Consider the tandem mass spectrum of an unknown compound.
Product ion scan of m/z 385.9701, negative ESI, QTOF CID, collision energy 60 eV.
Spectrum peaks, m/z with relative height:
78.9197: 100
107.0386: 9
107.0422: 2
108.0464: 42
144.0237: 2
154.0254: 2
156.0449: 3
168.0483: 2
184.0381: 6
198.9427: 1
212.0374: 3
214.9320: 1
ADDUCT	[M-H]-
FORMULA	C14H14BrNO5S
NAME	4-bromo-N-(3-hydroxyphenyl)-2,5-dimethoxybenzene-1-sulfonamide
SMILES	COc1cc(S(=O)(=O)Nc2cccc(O)c2)c(OC)cc1Br
